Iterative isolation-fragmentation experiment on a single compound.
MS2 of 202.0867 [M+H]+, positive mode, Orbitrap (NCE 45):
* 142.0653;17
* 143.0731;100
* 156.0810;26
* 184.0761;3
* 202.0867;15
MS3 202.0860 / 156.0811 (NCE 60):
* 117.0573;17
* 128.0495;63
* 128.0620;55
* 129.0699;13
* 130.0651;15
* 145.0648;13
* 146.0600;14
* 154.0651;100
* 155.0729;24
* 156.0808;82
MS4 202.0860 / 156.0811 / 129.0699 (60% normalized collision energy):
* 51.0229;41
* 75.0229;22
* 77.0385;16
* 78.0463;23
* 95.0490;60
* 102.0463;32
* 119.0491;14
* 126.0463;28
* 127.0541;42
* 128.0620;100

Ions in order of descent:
C12H12NO2+, minus CH2O2 gives C11H10N+, minus CHN gives C10H9+
{"formula": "C12H11NO2", "name": "3-(quinolin-7-yl)propanoic acid", "smiles": "O=C(O)CCc1ccc2cccnc2c1"}
